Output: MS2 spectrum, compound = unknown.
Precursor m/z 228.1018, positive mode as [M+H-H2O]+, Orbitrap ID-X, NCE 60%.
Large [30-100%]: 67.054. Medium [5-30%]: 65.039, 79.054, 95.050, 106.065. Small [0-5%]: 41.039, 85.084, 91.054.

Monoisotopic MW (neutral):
245.1052
Which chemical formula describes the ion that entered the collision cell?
C14H14NO2+
Formula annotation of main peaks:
106.065 C7H8N+, 95.050 C6H7O+, 79.054 C6H7+, 67.054 C5H7+, 65.039 C5H5+, 41.039 C3H5+
Determine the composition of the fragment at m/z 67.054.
C5H7+
Product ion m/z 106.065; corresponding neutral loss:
C7H6O2
Molecular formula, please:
C14H15NO3
RDB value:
8
Which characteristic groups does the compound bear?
carboxylic acid; amide; benzene ring
Which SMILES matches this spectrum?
C1(C(=O)Nc2ccc(C)c(C(=O)O)c2)CC=CC1
